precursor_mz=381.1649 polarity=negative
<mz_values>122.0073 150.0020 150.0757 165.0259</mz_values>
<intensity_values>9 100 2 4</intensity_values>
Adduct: [M-H]-
Neutral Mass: 382.1715
Formula: C22H26N2O2S
Fragments: 165.0259 C8H7NOS-; 150.0020 C7H4NOS-; 122.0073 C6H4NS-
Name: 2-[(4-acetamidophenyl)sulfanyl]-N-[1-(5,6,7,8-tetrahydronaphthalen-2-yl)ethyl]acetamide
Smiles: CC(=O)Nc1ccc(SCC(=O)NC(C)c2ccc3c(c2)CCCC3)cc1
Instrument: Bruker timsTOF Pro 2
Collision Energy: 60 eV
Ccs: 190.9
